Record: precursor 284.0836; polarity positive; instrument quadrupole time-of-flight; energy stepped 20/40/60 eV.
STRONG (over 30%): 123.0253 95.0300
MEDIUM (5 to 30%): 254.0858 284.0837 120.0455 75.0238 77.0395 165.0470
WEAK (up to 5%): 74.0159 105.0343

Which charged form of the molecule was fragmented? [M+H]+
Which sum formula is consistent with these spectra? C15H10FN3O2
Deduced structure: O=C(Nc1nonc1-c1ccccc1)c1ccc(F)cc1
